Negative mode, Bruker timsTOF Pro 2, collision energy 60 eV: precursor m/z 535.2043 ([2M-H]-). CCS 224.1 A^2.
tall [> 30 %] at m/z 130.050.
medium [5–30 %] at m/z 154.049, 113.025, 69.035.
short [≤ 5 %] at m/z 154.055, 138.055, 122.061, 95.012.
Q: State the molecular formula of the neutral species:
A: C12H16N2O5
Q: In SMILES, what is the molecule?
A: Cc1noc(C)c1CC(=O)N1CCOCC1C(=O)O
